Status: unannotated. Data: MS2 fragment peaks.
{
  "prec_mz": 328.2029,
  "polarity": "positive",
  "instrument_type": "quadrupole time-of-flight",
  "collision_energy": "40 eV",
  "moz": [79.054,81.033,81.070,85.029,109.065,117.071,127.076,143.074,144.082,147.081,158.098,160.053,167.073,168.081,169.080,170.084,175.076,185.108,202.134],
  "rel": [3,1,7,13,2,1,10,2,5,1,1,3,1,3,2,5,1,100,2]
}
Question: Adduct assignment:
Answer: [M+H]+
Question: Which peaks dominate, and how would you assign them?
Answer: 185.108 C12H13N2+, 127.076 C7H11O2+, 85.029 C4H5O2+
Question: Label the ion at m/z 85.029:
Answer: C4H5O2+
Question: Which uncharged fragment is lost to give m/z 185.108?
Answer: C7H13NO2
Question: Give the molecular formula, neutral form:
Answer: C19H25N3O2
Question: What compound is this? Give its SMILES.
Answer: Cc1cc(C)n(-c2ccccc2CNC(=O)CCC2CCCO2)n1
